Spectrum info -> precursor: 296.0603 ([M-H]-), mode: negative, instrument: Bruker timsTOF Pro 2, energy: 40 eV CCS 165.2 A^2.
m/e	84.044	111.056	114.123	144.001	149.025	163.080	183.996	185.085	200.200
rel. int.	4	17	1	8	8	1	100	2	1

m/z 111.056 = C5H7N2O-
Predicted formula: C13H13ClFN3O2
Exam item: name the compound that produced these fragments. N-(2-chloro-4-fluorophenyl)-2-[(1-ethyl-1H-pyrazol-4-yl)oxy]acetamide
Suggested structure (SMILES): CCn1cc(OCC(=O)Nc2ccc(F)cc2Cl)cn1
